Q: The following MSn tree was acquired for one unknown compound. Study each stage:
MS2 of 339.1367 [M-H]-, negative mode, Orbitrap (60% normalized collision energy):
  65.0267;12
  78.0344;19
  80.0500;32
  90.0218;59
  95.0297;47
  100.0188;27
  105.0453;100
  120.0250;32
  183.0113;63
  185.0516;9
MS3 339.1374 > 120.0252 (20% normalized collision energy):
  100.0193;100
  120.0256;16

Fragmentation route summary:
C17H16FN6O- -(C10H13N5O)-> C7H3FN-
1. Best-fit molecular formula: C17H17FN6O
2. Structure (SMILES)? Cn1cc(-c2cn(C(C(=O)NC3CC3)c3ccc(F)cc3)nn2)cn1
